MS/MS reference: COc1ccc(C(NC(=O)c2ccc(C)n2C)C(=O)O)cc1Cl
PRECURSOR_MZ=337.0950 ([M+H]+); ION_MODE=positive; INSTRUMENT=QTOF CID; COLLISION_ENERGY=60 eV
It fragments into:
# m/e|I|Ion
93.0599|110|
94.0674|94|
108.0582|85|
122.0609|999|C7H8NO+
149.0239|72|C8H5O3+
